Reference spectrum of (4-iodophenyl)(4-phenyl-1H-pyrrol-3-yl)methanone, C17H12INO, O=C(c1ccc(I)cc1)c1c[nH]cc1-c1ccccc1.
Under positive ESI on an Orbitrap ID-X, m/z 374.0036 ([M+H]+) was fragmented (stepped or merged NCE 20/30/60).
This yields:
m/z|relative abundance|label
76.0304|53|C6H4+
94.0409|144|
104.0253|42|C7H4O+
170.0599|39|C11H8NO+
202.9351|22|C6H4I+
220.9453|114|
230.9303|999|C7H4IO+
374.0030|118|C17H13INO+
